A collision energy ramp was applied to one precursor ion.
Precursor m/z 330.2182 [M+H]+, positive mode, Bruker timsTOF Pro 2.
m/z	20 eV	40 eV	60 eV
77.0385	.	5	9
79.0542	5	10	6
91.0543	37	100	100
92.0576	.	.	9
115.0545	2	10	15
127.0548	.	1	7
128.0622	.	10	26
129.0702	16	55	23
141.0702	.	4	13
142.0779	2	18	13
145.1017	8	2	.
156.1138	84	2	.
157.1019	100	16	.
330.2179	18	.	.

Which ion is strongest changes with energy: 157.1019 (C12H13+) at the low end, 91.0543 (C7H7+) at the high end.
1. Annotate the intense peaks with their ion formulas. 157.1019 C12H13+; 156.1138 C7H14N3O+; 142.0779 C11H10+; 141.0702 C11H9+; 129.0702 C10H9+; 128.0622 C10H8+; 115.0545 C9H7+; 91.0543 C7H7+
2. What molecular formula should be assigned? C19H27N3O2
3. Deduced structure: CC(C)(C)c1nc(CNC(c2ccccc2)C2(CO)CCC2)no1
